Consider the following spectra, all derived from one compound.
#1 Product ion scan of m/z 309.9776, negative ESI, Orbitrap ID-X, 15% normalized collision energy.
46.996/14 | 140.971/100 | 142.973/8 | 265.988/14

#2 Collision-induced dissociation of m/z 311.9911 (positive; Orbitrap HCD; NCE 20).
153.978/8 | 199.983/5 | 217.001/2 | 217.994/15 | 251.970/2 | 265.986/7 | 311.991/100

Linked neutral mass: 310.9849 from 309.9776 as [M-H]-, 310.9838 from 311.9911 as [M+H]+
{"formula": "C13H10ClNO2S2", "fragments": "from the [M-H]- precursor, 265.988 C12H9ClNS2-; 142.973 C6H4ClS-; 140.971 C5H3NS2-; 46.996 CH3S-", "smiles": "O=C(O)CSc1cccnc1Sc1ccc(Cl)cc1"}
